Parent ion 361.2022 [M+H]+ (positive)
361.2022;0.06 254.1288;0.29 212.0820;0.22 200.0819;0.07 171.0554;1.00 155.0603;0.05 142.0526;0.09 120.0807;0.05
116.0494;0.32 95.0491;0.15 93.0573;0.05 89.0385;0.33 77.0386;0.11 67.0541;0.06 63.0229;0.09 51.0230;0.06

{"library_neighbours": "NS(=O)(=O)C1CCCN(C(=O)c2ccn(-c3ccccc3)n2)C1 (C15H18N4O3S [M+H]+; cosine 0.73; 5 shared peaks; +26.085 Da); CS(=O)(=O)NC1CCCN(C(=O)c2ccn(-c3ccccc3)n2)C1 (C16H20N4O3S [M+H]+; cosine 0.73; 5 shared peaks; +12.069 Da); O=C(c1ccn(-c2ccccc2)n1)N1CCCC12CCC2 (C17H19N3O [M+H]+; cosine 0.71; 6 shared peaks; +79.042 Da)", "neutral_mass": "360.1950", "formula": "C22H24N4O", "fragments": "254.1288 C15H16N3O+; 212.0820 C12H10N3O+; 171.0554 C10H7N2O+; 142.0526 C9H6N2+; 116.0494 C8H6N+; 95.0491 C6H7O+; 89.0385 C7H5+; 77.0386 C6H5+", "groups": "amide; aniline nitrogen; benzene ring; piperidine; pyrazole", "smiles": "CN(c1ccccc1)C1CCN(C(=O)c2ccnn2-c2ccccc2)CC1", "instrument": "Orbitrap ID-X, MSn scans merged into one pseudo-MS2", "collision_energy": "stepped or merged NCE 20/30/40/60"}
